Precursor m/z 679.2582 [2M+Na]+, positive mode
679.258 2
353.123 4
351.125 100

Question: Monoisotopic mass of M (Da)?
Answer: 328.1342
Question: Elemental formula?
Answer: C19H21ClN2O
Question: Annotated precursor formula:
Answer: C38H42Cl2N4NaO2+
Question: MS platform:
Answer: Bruker timsTOF Pro 2
Question: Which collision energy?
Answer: stepped 20/40/60 eV
Question: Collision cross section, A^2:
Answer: 266.1
